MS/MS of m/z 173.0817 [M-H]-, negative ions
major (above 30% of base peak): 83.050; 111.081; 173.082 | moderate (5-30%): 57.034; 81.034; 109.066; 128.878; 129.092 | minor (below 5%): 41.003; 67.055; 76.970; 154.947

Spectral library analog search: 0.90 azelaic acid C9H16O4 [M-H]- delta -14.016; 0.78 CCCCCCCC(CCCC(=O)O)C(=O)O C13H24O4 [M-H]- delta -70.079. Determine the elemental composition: C8H14O4. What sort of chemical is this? Fatty Acyls / Fatty acids and conjugates. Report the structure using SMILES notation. O=C(O)CCCCCCC(=O)O. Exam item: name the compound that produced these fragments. Octanedioic acid. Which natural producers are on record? Stellaria dichotoma, Rhodiola sacra and others. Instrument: Orbitrap ID-X, MSn scans merged into one pseudo-MS2. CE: merged NCE 20/30/40/60.
